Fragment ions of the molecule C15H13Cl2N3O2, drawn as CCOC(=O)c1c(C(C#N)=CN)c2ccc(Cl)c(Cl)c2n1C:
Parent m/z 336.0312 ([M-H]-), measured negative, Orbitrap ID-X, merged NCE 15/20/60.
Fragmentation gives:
45.993 3, 65.998 5, 246.970 8, 274.965 67, 289.988 100 (C13H6Cl2N3O-)
